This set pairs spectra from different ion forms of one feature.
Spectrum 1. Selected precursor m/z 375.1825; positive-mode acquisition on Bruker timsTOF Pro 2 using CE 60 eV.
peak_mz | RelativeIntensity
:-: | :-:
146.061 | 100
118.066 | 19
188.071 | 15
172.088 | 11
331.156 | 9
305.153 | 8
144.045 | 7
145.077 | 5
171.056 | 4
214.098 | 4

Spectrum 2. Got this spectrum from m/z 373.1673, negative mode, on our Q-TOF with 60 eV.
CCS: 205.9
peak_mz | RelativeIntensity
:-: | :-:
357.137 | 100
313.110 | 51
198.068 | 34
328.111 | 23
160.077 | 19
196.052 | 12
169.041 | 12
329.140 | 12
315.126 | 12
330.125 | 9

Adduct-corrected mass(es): 374.1752 from 375.1825 as [M+H]+; 374.1746 from 373.1673 as [M-H]-.
What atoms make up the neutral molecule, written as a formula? C22H22N4O2. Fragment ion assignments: from the [M-H]- precursor, 357.137 C21H17N4O2-; 328.111 C20H14N3O2-; 313.110 C19H13N4O-; 198.068 C11H8N3O-; 160.077 C10H10NO-. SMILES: CC(=O)N1CCc2cc(C(=O)Nc3ccc4nc(N(C)C)ccc4c3)ccc21.
